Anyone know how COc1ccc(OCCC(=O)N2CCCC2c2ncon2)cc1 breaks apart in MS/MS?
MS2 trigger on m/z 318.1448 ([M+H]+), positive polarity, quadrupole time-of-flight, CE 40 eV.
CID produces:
- MAJOR (>30%): 70.0652 [C4H8N+],107.0496 [C7H7O+],109.0652 [C7H9O+],137.0602 [C8H9O2+]
- MODERATE (5-30%): 68.0495 [C4H6N+],77.0386 [C6H5+],95.0606 [C5H7N2+],97.0407 [C4H5N2O+],140.0826 [C6H10N3O+],166.0617 [C7H8N3O2+],179.0702 [C10H11O3+],194.0929 [C9H12N3O2+]
CCS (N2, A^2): 175.8
